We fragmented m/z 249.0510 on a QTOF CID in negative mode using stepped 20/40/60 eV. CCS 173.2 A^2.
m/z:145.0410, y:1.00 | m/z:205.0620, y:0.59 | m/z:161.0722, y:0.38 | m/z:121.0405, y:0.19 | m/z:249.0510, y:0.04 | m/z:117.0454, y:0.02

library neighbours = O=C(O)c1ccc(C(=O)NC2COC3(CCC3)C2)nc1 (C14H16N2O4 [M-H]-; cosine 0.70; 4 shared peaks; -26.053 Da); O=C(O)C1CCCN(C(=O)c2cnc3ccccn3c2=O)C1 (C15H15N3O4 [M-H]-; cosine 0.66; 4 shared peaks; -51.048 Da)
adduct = [M-H]-
formula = C11H10N2O5
fragments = 205.0620 C10H9N2O3-; 161.0722 C9H9N2O-; 145.0410 C8H5N2O-; 121.0405 C6H5N2O-
smiles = O=C1CC(NC(=O)c2ccc(C(=O)O)cn2)CO1
